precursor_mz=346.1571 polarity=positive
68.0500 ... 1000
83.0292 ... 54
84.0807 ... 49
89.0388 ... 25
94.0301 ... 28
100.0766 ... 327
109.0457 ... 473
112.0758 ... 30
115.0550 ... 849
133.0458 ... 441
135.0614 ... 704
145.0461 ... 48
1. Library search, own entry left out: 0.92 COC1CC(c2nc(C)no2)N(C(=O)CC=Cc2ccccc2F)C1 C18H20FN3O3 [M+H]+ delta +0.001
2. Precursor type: [M+H]+
3. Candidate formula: C18H20FN3O3
4. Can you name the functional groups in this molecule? amide; methoxy; benzene ring; pyrrolidine; aryl fluoride
5. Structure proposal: COC1CC(c2nc(C)no2)N(C(=O)CC=Cc2cccc(F)c2)C1
6. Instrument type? Bruker timsTOF Pro 2
7. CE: 60 eV
8. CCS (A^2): 184.0
